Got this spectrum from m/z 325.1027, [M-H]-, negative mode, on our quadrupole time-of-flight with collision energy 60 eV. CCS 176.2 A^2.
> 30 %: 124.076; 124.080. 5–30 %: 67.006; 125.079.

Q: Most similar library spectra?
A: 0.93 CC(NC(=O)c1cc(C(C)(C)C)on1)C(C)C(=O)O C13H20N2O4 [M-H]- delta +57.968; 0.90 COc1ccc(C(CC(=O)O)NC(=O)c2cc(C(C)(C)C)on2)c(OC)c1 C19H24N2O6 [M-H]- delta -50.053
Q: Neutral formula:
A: C15H19FN2O3S
Q: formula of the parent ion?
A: C15H18FN2O3S-
Q: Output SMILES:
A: Cc1cc(S(=O)(=O)NCc2ncc(C(C)(C)C)o2)ccc1F
